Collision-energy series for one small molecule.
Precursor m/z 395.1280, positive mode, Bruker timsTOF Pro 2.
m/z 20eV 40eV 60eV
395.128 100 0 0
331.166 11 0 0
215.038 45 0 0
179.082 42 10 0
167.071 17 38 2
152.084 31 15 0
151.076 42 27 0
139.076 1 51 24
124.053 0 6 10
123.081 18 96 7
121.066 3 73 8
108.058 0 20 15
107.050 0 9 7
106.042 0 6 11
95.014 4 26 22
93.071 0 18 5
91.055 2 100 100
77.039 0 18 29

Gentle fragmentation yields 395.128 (C18H23N2O6S+) as the main ion, while stronger fragmentation makes 91.055 (C7H7+) the main ion.
{"adduct": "[M+H]+", "formula": "C18H22N2O6S", "smiles": "COc1cc(S(=O)(=O)N2CCN(C(=O)c3ccco3)CC2)c(OC)cc1C"}
